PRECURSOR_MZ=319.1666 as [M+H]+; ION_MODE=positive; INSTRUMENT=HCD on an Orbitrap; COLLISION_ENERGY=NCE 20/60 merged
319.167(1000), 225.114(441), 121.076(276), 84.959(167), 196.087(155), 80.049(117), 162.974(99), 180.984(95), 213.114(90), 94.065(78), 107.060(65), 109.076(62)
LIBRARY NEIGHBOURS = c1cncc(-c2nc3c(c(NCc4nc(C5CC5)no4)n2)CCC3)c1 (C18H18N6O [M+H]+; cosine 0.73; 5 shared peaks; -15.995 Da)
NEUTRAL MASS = 318.1593
FORMULA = C18H18N6
FRAGMENTS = 225.114 C13H13N4+, 213.114 C12H13N4+, 196.087 C12H10N3+, 121.076 C7H9N2+, 80.049 C5H6N+
SMILES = c1cncc(-c2nc3c(c(N4CCc5cn[nH]c5C4)n2)CCC3)c1
